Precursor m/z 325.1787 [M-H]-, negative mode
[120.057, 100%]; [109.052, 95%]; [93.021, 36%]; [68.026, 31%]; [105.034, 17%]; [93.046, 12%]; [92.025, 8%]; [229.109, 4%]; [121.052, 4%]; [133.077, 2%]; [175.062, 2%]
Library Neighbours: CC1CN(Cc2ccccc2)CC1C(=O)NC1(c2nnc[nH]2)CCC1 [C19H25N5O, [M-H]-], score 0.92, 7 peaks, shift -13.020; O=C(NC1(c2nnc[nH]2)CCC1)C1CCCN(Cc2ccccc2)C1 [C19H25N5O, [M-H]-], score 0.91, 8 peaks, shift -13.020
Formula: C17H22N6O
Fragments: 120.057 C6H6N3-, 109.052 C4H5N4-, 105.034 C7H5O-, 93.021 C3HN4-, 68.026 C2H2N3-
Smiles: CC1CN(c2ccccn2)CC1C(=O)NC1(c2nnc[nH]2)CCC1
Instrument: Bruker timsTOF Pro 2
Collision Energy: 60 eV
Ccs: 187.9
